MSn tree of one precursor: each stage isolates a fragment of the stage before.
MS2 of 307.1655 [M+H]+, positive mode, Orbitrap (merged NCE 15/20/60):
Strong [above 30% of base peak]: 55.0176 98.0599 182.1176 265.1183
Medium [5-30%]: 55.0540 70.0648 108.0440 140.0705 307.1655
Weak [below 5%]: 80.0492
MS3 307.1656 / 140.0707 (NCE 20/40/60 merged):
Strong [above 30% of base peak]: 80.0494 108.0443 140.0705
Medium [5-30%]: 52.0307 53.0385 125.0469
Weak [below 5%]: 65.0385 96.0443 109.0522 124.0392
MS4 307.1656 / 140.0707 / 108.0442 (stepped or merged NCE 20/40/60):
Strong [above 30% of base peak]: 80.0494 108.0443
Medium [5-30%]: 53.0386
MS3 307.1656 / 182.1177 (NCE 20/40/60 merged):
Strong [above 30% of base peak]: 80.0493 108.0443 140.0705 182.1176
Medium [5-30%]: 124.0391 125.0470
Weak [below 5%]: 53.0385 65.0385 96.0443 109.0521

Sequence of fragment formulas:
C16H23N2O4+, minus C9H13NO2 gives C7H10NO2+, minus CH4O gives C6H6NO+
C16H23N2O4+, minus C6H7NO2 gives C10H16NO2+
- State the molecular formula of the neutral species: C16H22N2O4
- SMILES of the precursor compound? COc1cc(NC(=O)C2CCCC(=O)N2)ccc1OC(C)C
